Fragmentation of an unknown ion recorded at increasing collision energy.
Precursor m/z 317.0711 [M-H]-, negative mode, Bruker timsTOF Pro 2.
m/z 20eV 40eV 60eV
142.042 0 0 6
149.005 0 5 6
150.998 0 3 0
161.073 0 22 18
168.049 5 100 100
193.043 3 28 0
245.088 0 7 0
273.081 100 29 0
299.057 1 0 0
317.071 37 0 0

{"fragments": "273.081 C13H13N4OS-", "formula": "C14H14N4O3S", "smiles": "O=C(O)C1CCCCN1C(=O)c1csc(-c2ncccn2)n1"}
